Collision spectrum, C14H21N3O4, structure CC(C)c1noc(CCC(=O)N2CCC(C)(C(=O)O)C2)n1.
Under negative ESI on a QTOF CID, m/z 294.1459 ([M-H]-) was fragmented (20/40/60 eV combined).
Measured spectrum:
294.1462 <100>
128.0716 <90>
250.1558 <16>
95.0241 <5>
109.0402 <3>
182.0940 <2>
264.1355 <2>
139.0875 <2>
CCS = 191.2
